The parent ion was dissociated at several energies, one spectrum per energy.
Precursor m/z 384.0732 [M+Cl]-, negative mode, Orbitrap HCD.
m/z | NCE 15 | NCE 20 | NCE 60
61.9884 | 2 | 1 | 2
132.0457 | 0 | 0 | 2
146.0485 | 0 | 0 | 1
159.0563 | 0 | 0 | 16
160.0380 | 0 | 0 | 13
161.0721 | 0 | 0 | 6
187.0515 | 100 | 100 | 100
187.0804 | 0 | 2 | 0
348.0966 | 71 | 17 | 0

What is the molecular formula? C17H14F3N3O2. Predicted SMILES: Cc1cc(C)n(CC(=O)Nc2ccccc2C(F)(F)F)c(=O)c1C#N.
